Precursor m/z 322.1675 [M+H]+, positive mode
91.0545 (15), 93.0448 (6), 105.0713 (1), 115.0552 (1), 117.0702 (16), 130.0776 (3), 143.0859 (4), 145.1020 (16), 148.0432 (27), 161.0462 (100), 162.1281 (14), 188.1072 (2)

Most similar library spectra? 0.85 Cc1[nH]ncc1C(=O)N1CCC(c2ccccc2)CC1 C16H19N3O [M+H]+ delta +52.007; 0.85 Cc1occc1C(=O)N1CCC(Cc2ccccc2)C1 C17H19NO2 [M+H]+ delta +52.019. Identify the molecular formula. C18H19N5O. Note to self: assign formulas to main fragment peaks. 162.1281 C11H16N+; 161.0462 C7H5N4O+; 145.1020 C11H13+; 143.0859 C11H11+; 117.0702 C9H9+; 93.0448 C5H5N2+; 91.0545 C7H7+. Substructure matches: urea, benzene ring, pyridine, pyrrolidine. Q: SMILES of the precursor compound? O=C(Nc1nnc2ccccn12)N1CCC(Cc2ccccc2)C1. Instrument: Bruker timsTOF Pro 2. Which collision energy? 40 eV. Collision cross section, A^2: 174.4.
